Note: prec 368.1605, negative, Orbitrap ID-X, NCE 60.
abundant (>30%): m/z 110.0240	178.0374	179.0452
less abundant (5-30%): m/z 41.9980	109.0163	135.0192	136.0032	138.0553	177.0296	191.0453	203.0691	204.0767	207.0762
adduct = [M-H]-
formula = C20H23N3O4
groups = amide; lactam; benzene ring; pyridine
smiles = CCOc1cn2c(cc1=O)C(=O)N(CCNC(=O)c1ccccc1C)CC2
